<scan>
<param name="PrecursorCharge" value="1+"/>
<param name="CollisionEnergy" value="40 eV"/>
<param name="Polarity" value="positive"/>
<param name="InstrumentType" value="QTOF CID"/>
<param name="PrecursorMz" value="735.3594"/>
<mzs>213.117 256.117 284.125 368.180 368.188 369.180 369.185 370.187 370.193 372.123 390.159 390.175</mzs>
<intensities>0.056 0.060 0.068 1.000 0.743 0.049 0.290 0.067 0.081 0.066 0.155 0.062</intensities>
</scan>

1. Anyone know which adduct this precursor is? [2M+H]+
2. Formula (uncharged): C18H21N7O2
3. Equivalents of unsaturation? 12
4. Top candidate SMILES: Cc1ccnc(-c2noc(C3CCc4nnn(C5CCOCC5)c4C3)n2)n1
